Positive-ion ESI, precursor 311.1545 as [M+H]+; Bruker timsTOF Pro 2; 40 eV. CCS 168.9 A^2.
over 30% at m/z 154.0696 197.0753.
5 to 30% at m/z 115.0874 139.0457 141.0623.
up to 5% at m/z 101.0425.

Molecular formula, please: C14H22N4O2S. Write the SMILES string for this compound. C(CNC(=O)N1CC(NC(C)=O)C1)c1nc(CC)c(C)s1. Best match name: 3-acetamido-N-[2-(4-ethyl-5-methyl-1,3-thiazol-2-yl)ethyl]azetidine-1-carboxamide.
